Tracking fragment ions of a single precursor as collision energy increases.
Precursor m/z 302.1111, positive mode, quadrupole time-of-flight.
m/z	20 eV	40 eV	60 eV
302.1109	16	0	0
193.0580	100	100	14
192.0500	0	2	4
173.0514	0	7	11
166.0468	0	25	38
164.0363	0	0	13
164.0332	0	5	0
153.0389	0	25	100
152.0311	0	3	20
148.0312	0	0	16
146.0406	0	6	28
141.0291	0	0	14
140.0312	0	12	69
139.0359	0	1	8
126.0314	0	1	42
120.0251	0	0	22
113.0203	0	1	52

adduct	[M+H]+
fragments	193.0580 C10H7F2N2+; 173.0514 C10H6FN2+; 146.0406 C9H5FN+; 113.0203 C6H3F2+
formula	C16H13F2N3O
smiles	c1(F)ccc(-n2ccc(Cn3ccc(C)cc3=O)n2)c(F)c1
